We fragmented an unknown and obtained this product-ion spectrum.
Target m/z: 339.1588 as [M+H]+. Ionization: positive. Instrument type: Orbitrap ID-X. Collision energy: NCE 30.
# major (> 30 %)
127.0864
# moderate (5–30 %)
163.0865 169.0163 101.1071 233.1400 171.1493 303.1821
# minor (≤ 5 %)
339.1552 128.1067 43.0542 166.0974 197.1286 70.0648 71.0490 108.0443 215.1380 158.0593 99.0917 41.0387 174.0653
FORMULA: C16H23ClN4O2
SMILES: Cc1c(Cl)cncc1NC(=O)N1CCCN(C(=O)C(C)C)CC1
